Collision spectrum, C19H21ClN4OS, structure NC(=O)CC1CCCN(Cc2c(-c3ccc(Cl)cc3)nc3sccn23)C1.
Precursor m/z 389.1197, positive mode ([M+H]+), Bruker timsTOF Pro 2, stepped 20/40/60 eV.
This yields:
m/z 155.1180[40](C8H15N2O+) 211.0330[206](C12H7N2S+) 212.0401[159](C12H8N2S+) 219.9986[83] 235.0096[26](C11H8ClN2S+) 247.0094[1000](C12H8ClN2S+).
